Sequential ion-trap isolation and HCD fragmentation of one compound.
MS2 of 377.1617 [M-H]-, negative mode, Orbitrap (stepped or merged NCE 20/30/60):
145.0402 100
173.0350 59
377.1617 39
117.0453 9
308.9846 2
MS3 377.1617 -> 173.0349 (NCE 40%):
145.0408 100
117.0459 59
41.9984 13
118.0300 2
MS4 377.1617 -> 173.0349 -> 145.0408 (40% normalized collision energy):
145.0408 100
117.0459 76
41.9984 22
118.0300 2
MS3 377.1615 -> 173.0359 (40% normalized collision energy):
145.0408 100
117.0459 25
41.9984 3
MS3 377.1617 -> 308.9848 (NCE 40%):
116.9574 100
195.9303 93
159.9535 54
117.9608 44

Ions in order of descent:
C21H21N4O3- -(C12H16N2O)-> C9H5N2O2- -(CO)-> C8H5N2O-
formula: C21H22N4O3
smiles: c1cccc2[nH]c(=O)n(CC(=O)N3CCCN(C(=O)c4ccccc4)CC3)c12
